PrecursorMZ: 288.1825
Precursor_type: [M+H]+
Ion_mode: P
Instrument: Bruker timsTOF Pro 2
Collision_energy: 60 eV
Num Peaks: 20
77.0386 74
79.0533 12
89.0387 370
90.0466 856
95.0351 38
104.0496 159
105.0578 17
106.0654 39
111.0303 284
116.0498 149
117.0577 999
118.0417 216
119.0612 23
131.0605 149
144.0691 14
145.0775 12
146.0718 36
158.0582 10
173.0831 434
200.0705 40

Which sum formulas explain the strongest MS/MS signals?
173.0831 C9H9N4+, 117.0577 C8H7N+, 90.0466 C7H6+
For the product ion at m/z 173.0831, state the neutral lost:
C6H13NO
Informative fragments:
77.0386 = phenyl
Molecular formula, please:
C15H21N5O
IHD?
8
Detected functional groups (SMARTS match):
amide, tertiary amine, benzene ring
What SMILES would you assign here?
CCN(Cc1ccc(C(=O)Nc2nnc[nH]2)cc1)C(C)C
